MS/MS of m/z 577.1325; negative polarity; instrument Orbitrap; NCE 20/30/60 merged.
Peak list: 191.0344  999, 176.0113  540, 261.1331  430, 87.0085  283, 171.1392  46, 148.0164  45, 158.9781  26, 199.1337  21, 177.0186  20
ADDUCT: [M+Cl]-
CANDIDATE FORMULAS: C24H29F3N4O3S2 (-0.4 ppm), C24H30O14 (-0.8 ppm), C34H23FN2O4 (-2.0 ppm), C25H32Cl2F4O4 (+3.2 ppm), C23H34Cl2F6OS (+3.6 ppm); 299 CHNOPSFCl formulas within 5 ppm
FORMULA: C24H30O14
FRAGMENTS: 261.1331 C12H21O6-; 191.0344 C10H7O4-; 176.0113 C9H4O4-
CLASS: Coumarins and derivatives / Coumarin glycosides
SMILES: COc1cc2ccc(=O)oc2cc1OC1OC(COC2OC(C)C(O)C(O)C2O)C(O)C(OC(C)=O)C1O
